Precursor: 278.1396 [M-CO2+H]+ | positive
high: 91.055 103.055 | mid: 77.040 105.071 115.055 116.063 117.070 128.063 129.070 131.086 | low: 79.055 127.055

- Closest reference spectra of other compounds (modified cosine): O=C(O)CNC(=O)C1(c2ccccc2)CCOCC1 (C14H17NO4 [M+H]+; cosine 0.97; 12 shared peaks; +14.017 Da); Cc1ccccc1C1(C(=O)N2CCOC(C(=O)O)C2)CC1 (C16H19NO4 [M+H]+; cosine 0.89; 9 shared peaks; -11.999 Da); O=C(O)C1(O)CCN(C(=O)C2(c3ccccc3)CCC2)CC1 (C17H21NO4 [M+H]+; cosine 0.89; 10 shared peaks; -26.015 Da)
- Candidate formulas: C17H15N5O2 (-1.3 ppm), C15H20N3O3P (-6.5 ppm), C7H18F3N7O2S (+8.3 ppm); 43 CHNOPSFCl formulas within 10 ppm
- Which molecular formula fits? C17H15N5O2
- Key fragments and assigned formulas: 105.071 C8H9+, 103.055 C8H7+, 91.055 C7H7+, 77.040 C6H5+
- What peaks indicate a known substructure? 91.055 = benzyl/tropylium; 77.040 = phenyl
- Any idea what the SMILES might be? CC(=O)N1CCc2cc(NC(=O)c3ccc4[nH]nnc4c3)ccc21
- MS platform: Bruker timsTOF Pro 2
- Which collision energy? 60 eV
- CCS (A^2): 155.8
